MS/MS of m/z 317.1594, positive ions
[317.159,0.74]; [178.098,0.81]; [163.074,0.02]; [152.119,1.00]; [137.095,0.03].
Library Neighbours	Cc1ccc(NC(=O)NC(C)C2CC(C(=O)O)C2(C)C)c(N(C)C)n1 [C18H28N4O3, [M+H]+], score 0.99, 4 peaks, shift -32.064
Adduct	[M+H]+
Neutral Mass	316.1511
Candidate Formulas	C15H24O7 (-0.3 ppm), C14H19F3N4O (+3.3 ppm), C14H27F3S2 (+4.7 ppm), C14H25N2O4P (-9.7 ppm); 38 CHNOPSFCl formulas within 10 ppm
Formula	C14H19F3N4O
Groups	urea; pyridine; trifluoromethyl
Smiles	Cc1ccc(NC(=O)NCC2CC2C(F)(F)F)c(N(C)C)n1
Instrument	Bruker timsTOF Pro 2
Collision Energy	20 eV
